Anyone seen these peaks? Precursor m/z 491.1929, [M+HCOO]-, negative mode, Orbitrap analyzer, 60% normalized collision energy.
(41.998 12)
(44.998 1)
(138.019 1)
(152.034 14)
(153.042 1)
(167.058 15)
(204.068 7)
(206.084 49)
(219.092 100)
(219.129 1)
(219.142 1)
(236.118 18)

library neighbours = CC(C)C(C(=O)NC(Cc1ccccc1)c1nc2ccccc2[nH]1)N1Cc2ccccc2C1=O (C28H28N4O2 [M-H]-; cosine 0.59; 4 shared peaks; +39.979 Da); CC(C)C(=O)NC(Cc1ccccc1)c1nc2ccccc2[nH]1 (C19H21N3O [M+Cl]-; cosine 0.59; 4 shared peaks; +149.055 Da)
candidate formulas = C25H26N4O4 (-1.6 ppm), C17H33ClF2N4O3S (+3.8 ppm), C16H33F2N4O4PS (+4.2 ppm); 92 CHNOPSFCl formulas within 5 ppm
formula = C25H26N4O4
smiles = COc1cc(NC(=O)NCC(c2cccnc2)c2c[nH]c3ccccc23)cc(OC)c1OC
name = 1-[2-(1H-INDOL-3-YL)-2-(PYRIDIN-3-YL)ETHYL]-3-(3,4,5-TRIMETHOXYPHENYL)UREA
